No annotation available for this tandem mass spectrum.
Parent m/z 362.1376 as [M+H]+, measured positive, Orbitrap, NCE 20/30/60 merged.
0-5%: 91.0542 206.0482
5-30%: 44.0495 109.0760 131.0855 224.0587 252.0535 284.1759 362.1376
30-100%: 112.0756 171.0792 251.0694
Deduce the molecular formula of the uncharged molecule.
C17H20ClN5O2
Compound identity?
3-chloro-6-(3,5-dimethyl-1H-pyrazol-1-yl)-N-(1-methyl-2-oxopiperidin-4-yl)pyridine-2-carboxamide
What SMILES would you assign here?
c1c(C)nn(-c2ccc(Cl)c(C(=O)NC3CCN(C)C(=O)C3)n2)c1C
